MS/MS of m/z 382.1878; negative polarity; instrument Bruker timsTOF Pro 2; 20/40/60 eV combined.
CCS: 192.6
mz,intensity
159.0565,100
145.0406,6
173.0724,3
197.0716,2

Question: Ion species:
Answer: [M-H]-
Question: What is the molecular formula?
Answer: C20H25N5O3
Question: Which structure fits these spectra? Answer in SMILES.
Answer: C1CN(C(=O)CCC(=C)C)C(CNC(=O)c2ccccc2-n2ccnn2)CO1
